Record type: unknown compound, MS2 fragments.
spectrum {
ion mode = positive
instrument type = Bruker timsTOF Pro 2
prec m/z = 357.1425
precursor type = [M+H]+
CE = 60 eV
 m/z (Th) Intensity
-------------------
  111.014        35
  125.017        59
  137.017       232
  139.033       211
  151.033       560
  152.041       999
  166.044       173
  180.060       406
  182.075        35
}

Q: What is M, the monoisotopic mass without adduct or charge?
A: 356.1341
Q: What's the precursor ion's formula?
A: C15H25N4O2S2+
Q: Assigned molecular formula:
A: C15H24N4O2S2
Q: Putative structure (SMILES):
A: Cc1nc2sccn2c1CN(C)S(=O)(=O)N(C)C1CCCCC1
